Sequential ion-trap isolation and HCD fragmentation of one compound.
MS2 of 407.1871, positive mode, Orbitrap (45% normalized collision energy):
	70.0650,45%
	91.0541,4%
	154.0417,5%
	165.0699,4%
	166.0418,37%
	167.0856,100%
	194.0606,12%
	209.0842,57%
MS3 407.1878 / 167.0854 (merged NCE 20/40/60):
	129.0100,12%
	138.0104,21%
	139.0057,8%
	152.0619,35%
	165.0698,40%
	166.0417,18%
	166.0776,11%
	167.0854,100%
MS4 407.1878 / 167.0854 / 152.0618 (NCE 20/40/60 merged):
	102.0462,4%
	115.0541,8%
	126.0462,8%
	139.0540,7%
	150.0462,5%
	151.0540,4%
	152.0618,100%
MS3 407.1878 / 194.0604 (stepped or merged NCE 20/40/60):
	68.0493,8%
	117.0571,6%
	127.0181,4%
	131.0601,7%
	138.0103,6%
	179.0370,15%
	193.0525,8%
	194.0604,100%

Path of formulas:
C25H28ClN2O+, minus C12H17ClN2O gives C13H11+, minus CH3 gives C12H8+
1. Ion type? [M+H]+
2. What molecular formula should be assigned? C25H27ClN2O
3. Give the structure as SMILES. N1(c2cccc(Cl)c2)CCN(CC(O)C(c2ccccc2)c2ccccc2)CC1
